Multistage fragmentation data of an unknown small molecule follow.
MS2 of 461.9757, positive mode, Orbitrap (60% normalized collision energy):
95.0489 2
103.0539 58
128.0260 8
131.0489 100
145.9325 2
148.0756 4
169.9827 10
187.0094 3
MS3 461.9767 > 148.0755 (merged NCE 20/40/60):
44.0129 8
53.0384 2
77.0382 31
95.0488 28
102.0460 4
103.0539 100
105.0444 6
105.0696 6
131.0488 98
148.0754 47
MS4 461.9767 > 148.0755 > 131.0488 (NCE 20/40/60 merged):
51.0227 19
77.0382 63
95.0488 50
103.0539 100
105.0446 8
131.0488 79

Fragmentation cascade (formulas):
C18H16Cl4N3OS+ -(C9H6Cl4N2S)-> C9H10NO+ -(H3N)-> C9H7O+
1. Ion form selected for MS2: [M+H]+
2. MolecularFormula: C18H15Cl4N3OS
3. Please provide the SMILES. O=C(C=Cc1ccccc1)NC(NC(=S)Nc1ccc(Cl)cc1)C(Cl)(Cl)Cl
